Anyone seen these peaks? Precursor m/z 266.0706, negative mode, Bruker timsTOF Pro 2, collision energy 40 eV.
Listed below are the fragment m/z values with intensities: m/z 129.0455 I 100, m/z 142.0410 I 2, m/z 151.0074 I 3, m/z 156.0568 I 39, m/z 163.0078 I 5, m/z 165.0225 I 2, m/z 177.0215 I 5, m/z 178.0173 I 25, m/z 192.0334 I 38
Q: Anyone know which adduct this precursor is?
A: [M-H]-
Q: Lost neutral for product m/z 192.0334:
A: C3H6O2
Q: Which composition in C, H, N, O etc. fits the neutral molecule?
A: C12H14ClN3O2
Q: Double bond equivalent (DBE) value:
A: 7
Q: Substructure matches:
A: alcohol, methoxy, pyridine, aryl chloride
Q: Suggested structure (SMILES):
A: COCC(O)CNc1ccc2cc(Cl)cnc2n1
Q: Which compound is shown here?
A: (2R)-1-[(6-chloro-1,8-naphthyridin-2-yl)amino]-3-methoxypropan-2-ol
